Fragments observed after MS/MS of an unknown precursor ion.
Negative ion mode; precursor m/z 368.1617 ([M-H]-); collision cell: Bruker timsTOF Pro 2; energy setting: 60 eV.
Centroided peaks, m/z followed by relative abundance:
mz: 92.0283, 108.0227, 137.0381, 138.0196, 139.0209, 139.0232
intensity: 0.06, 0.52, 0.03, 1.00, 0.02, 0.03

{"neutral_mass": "369.1689", "formula": "C20H23N3O4", "smiles": "[O-][N+](=O)c1ccc(OCC(=O)NC2CCCN(Cc3ccccc3)C2)cc1"}
